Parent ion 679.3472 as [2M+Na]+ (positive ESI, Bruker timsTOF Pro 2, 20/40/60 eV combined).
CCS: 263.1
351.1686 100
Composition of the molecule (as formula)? C19H24N2O3.
